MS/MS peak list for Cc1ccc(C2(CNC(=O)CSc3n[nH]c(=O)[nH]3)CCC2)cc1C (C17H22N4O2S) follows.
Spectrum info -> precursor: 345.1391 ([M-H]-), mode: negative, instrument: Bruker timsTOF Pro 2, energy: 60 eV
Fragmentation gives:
strong (>30%): 114.9848 115.9925
medium (5-30%): 72.9868 84.0221 84.9871 111.0332 112.9811
weak (<5%): 82.0048 158.0970
CCS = 181.6
